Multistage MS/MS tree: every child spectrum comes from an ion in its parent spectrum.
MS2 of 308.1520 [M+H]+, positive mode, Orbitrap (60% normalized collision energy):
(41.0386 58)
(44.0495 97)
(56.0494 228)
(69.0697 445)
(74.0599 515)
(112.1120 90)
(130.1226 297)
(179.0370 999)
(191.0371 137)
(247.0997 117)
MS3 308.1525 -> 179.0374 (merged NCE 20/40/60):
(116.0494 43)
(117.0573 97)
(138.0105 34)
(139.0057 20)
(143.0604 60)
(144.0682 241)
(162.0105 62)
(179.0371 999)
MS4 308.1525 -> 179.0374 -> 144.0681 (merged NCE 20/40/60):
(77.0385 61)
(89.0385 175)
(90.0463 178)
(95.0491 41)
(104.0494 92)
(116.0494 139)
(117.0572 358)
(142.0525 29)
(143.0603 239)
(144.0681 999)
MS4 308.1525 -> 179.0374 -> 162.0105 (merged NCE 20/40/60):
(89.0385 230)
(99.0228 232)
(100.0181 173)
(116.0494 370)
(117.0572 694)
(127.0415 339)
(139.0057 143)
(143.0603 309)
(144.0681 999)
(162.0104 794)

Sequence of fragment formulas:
C16H23ClN3O+ -(C7H15NO)-> C9H8ClN2+ -(Cl)-> C9H8N2+
C16H23ClN3O+ -(C7H15NO)-> C9H8ClN2+ -(H3N)-> C9H5ClN+
- Molecular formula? C16H22ClN3O
- Can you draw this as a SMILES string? CC(CCCNCCO)Nc1ccnc2cc(Cl)ccc12
- Molecule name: Cletoquine
